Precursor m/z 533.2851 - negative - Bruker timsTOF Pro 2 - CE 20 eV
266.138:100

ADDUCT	[2M-H]-
FORMULA	C14H21NO4
PRECURSOR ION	C28H41N2O8-
